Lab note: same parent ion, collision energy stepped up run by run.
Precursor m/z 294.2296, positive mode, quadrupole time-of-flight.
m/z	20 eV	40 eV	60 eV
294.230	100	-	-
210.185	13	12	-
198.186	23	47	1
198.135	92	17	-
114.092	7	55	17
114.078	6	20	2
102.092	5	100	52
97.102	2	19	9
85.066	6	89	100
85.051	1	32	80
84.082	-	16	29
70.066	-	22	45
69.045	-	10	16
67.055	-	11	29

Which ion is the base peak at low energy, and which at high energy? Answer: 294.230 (C15H28N5O+) and 85.066 (C5H9O+), respectively.
{"adduct": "[M+H]+", "fragments": "210.185 C13H24NO+; 198.186 C12H24NO+; 198.135 C8H16N5O+; 114.092 C6H12NO+; 114.078 C3H8N5+; 102.092 C5H12NO+; 97.102 C7H13+; 85.066 C5H9O+", "formula": "C15H27N5O", "smiles": "CC1CCC(N(Cc2nnn(C)n2)CC2CCCO2)CC1", "name": "4-methyl-N-[(2-methyl-2H-1,2,3,4-tetrazol-5-yl)methyl]-N-[(oxolan-2-yl)methyl]cyclohexan-1-amine"}
